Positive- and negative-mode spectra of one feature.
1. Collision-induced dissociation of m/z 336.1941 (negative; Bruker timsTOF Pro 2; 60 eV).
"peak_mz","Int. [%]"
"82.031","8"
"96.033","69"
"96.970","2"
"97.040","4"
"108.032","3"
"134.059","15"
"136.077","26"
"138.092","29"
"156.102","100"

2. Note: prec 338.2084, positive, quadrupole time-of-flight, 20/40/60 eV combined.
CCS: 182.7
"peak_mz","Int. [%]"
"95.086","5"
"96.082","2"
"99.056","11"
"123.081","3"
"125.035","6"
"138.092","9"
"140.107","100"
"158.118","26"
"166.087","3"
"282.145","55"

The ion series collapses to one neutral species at 337.2014 from 336.1941 as [M-H]-, 337.2011 from 338.2084 as [M+H]+.
Question: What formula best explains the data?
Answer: C17H27N3O4
Question: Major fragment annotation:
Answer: from the [M-H]- precursor, 156.102 C8H14NO2-; 138.092 C8H12NO-; 136.077 C8H10NO-; 96.033 C4H4N2O-; 82.031 C4H4NO-
Question: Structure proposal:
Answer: Cc1cc(NC(=O)N2CCCCC2CCC(=O)OC(C)(C)C)no1
